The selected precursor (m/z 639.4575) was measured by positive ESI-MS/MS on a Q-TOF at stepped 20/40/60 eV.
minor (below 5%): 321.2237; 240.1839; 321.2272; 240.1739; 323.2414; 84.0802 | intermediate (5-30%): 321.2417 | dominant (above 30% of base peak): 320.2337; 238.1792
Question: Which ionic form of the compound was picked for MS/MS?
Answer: [2M+H]+
Question: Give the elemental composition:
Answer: C18H29N3O2
Question: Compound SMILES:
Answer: Cc1nccn1CC1CCCN1C(=O)CCCC1CCOCC1
